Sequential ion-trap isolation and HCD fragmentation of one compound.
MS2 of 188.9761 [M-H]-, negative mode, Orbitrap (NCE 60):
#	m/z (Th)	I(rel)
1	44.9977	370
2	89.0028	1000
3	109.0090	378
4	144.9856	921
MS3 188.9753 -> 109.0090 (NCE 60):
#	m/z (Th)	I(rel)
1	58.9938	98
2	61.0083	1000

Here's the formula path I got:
C7H3ClFO3- -(CHClO2)-> C6H2FO-
1. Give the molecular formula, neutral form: C7H4ClFO3
2. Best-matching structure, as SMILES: O=C(O)c1cc(F)c(O)c(Cl)c1
3. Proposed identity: 3-chloro-5-fluoro-4-hydroxybenzoic acid
